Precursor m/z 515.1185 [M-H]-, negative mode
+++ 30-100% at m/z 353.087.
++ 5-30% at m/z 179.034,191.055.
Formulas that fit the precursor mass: C20H25ClN4O10 (-0.3 ppm), C18H33Cl2F3N2O3S2 (-0.8 ppm), C16H34FO11PS2 (-1.2 ppm), C25H24O12 (-1.9 ppm), C16H18F2N10O8 (-3.8 ppm); 285 CHNOPSFCl formulas within 5 ppm. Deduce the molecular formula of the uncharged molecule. C25H24O12. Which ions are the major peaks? 353.087 C16H17O9-, 191.055 C7H11O6-, 179.034 C9H7O4-. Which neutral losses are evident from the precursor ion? C9H6O3 (a caffeoyl unit) to 353.087. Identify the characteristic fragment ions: 191.055 = quinate; 179.034 = caffeate. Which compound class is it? Organooxygen compounds / Alcohols and polyols. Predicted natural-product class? Shikimates and Phenylpropanoids; Phenylpropanoids (C6-C3); Cinnamic acids and derivatives. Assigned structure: O=C(C=Cc1ccc(O)c(O)c1)OC1CC(O)(C(=O)O)CC(OC(=O)C=Cc2ccc(O)c(O)c2)C1O. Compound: Dicaffeoylquinic acid. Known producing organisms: Ipomoea batatas, Solidago canadensis, Pyrus communis and others. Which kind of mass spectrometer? Orbitrap ID-X. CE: 20% (normalized).
